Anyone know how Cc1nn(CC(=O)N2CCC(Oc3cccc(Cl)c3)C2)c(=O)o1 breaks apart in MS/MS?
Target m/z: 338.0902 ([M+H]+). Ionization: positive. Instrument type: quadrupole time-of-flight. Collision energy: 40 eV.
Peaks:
82.0654(12) C5H8N+
125.0153(41) C7H6Cl+
141.0109(15) C7H6ClO+
146.0729(30)
153.0107(100) C8H6ClO+
196.0163(37) C9H7ClNO2+
210.0683(23) C11H13ClNO+
251.0587(66)
